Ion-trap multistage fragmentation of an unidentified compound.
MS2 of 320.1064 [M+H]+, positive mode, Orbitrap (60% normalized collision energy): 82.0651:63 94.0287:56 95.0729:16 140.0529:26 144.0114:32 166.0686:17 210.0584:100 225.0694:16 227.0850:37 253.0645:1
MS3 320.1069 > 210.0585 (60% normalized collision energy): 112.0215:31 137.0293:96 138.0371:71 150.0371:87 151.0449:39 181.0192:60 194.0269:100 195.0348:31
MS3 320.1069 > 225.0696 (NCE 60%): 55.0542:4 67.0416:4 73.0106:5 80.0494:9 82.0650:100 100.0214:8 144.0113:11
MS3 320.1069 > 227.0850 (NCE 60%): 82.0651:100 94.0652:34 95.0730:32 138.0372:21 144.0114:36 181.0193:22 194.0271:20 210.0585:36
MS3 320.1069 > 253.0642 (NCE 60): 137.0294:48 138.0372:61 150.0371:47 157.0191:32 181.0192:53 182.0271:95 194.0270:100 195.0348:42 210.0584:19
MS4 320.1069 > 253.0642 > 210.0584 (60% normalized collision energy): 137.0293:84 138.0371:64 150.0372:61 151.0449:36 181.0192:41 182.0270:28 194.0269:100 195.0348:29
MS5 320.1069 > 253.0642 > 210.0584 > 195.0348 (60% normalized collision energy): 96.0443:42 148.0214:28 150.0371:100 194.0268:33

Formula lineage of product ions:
C15H18N3O3S+ -(C5H6N2O)-> C10H12NO2S+
C15H18N3O3S+ -(C5H5NO)-> C10H13N2O2S+
C15H18N3O3S+ -(C5H3NO)-> C10H15N2O2S+
C15H18N3O3S+ -(C4H5N)-> C11H13N2O3S+ -(CHNO)-> C10H12NO2S+ -(CH3)-> C9H9NO2S+
{"formula": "C15H17N3O3S", "smiles": "Cc1nc(C2CCN(C(=O)c3ccc[nH]3)CC2)sc1C(=O)O", "name": "4-methyl-2-[1-(1H-pyrrole-2-carbonyl)piperidin-4-yl]-1,3-thiazole-5-carboxylic acid"}
